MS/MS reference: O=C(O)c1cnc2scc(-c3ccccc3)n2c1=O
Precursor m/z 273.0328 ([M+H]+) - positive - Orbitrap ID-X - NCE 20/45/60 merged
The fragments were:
strong (>30%): 160.021 205.043 255.022 [C13H7N2O2S+] 273.033 [C13H9N2O3S+]
medium (5-30%): 89.038 116.049 133.010 151.021 161.017 187.033
weak (<5%): 159.014 194.990
